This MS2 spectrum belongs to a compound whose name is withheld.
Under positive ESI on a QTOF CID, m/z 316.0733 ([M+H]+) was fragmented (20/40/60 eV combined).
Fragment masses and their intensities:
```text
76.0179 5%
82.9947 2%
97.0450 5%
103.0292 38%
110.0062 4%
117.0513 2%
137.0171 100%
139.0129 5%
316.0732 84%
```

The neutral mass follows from [M+H]+ as 316.0733 - 1.0073 = 315.0660 Da.
formula_candidates=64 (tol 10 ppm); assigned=C13H12F3N3OS; error=+2.2 ppm; rdbe=8
Fragment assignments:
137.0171 C6H5N2S+, loss of C7H8F3NO
97.0450 C6H6F+, loss of C7H7F2N3OS
Answer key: N-(2-cyclopropyl-1,1,1-trifluoropropan-2-yl)-[1,3]thiazolo[5,4-b]pyridine-2-carboxamide (C13H12F3N3OS); SMILES CC(NC(=O)c1nc2cccnc2s1)(C1CC1)C(F)(F)F
